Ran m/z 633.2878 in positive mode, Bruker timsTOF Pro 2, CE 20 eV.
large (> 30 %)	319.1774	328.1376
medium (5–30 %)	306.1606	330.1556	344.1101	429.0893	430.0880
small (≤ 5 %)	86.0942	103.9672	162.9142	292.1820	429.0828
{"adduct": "[2M+Na]+", "formula": "C14H19N5O3", "smiles": "CNC(=O)C1CC(=O)N(C2CN(C(=O)c3ccnn3C)C2)C1"}
